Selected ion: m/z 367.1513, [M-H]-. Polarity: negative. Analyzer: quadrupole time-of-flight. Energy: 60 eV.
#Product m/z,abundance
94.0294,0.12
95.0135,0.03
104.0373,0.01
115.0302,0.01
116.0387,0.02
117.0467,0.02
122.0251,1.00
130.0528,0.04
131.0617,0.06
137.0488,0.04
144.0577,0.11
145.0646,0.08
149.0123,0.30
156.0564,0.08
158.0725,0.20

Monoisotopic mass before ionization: 368.1597. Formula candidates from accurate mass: C16H22F2N6S (-2.4 ppm), C8H21ClF4N10 (+2.8 ppm), C18H20N6O3 (-3.0 ppm), C17H24F4O4 (-6.8 ppm); 80 CHNOPSFCl formulas within 10 ppm. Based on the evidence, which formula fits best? C18H20N6O3. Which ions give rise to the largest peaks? 144.0577 C8H6N3-, 131.0617 C8H7N2-. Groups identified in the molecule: amide, methoxy, aniline nitrogen, benzene ring. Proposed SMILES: COc1ccc(OC)c(NC(=O)CNc2cccc(-n3nnnc3C)c2)c1.
